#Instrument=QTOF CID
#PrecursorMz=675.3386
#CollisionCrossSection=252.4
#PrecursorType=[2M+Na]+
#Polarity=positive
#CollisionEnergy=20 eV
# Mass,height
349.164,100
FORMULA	C18H22N4O2
FRAGMENTS	349.164 C18H22N4NaO2+
RDBE	10
